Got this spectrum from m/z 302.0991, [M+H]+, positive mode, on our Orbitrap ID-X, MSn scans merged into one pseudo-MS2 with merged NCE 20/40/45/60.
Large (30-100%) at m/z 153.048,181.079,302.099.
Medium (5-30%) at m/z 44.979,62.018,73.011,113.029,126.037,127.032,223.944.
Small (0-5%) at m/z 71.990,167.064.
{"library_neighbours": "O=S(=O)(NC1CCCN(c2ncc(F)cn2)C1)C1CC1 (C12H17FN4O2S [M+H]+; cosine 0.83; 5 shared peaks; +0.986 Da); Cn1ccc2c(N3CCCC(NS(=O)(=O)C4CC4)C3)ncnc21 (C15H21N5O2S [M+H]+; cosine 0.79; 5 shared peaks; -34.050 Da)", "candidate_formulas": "C12H19N3O2S2 (-0.2 ppm), C11H21ClFNO3S (+1.2 ppm), C11H15N3O7 (+2.7 ppm); 23 CHNOPSFCl formulas within 5 ppm", "formula": "C12H19N3O2S2", "precursor_ion": "C12H20N3O2S2+", "name": "N-[1-(5-methyl-1,3-thiazol-2-yl)piperidin-3-yl]cyclopropanesulfonamide", "smiles": "Cc1cnc(N2CCCC(NS(=O)(=O)C3CC3)C2)s1"}
